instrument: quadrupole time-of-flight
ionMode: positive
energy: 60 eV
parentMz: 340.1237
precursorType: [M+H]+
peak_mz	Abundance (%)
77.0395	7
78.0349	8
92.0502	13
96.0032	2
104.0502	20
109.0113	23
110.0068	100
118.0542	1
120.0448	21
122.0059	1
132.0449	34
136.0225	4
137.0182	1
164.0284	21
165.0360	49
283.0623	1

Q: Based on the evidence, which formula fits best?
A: C17H17N5OS
Q: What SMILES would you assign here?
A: O=C(NC1CC1)c1ccc(NCc2nc(-c3cccs3)n[nH]2)cc1
